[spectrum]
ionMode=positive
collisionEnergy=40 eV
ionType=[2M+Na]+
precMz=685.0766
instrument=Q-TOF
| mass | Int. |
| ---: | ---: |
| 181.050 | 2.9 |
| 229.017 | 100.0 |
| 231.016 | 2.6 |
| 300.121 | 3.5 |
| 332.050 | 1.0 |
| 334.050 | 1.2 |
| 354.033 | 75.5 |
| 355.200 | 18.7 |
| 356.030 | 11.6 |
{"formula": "C17H14ClNO2S"}
